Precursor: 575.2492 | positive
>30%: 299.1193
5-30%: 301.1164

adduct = [2M+Na]+
formula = C15H20N2OS
fragments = 299.1193 C15H20N2NaOS+
instrument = Bruker timsTOF Pro 2
collision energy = stepped 20/40/60 eV
ccs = 252.9
